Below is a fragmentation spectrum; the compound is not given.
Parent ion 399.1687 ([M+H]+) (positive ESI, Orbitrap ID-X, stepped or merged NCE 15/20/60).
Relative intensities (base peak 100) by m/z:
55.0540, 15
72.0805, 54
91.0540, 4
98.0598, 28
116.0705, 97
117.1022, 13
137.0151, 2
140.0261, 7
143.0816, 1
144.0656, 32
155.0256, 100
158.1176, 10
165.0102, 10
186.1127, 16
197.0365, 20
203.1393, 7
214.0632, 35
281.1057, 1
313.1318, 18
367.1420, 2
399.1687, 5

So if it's [M+H]+, the molecule itself is 399.1687 - 1.0073 = 398.1614 Da.
formula_candidates=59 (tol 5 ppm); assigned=C19H27ClN2O5; error=+1.4 ppm; rdbe=7
Main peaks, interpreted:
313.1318 C15H22ClN2O3+, loss of C4H6O2
214.0632 C10H13ClNO2+, loss of C9H15NO3
197.0365 C10H10ClO2+, loss of C9H18N2O3
186.1127 C9H16NO3+, loss of C10H12ClNO2
155.0256 C8H8ClO+, loss of C11H20N2O4
144.0656 C6H10NO3+, loss of C13H18ClNO2
116.0705 C5H10NO2+, loss of C14H18ClNO3
98.0598 C5H8NO+, loss of C14H20ClNO4
72.0805 C4H10N+, loss of C15H18ClNO5; valine immonium
What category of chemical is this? Peptidomimetics / Hybrid peptides
We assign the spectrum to (S,S)-Valifenalate, formula C19H27ClN2O5, SMILES COC(=O)CC(NC(=O)C(NC(=O)OC(C)C)C(C)C)c1ccc(Cl)cc1.
